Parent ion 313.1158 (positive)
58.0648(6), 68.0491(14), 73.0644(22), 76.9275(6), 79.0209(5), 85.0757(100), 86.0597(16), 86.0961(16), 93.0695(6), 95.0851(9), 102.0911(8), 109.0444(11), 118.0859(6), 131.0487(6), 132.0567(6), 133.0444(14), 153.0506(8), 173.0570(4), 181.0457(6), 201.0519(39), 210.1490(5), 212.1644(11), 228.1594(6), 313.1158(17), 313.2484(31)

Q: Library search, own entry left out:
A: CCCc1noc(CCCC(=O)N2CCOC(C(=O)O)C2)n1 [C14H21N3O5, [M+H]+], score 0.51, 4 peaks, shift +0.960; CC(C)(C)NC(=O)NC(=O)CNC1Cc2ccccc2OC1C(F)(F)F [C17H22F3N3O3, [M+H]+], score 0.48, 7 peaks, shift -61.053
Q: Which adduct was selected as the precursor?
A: [M+H]+
Q: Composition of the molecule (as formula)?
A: C15H15F3N2O2
Q: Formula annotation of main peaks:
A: 201.0519 C10H8F3O+; 86.0961 C5H12N+; 86.0597 C4H8NO+; 85.0757 C4H9N2+; 68.0491 C4H6N+
Q: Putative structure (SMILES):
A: N#CCCCNC(=O)C1Cc2ccccc2OC1C(F)(F)F
Q: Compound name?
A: rac-(2R,3R)-N-(3-cyanopropyl)-2-(trifluoromethyl)-3,4-dihydro-2H-1-benzopyran-3-carboxamide
Q: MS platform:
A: Orbitrap ID-X
Q: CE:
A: NCE 20/30/60 merged
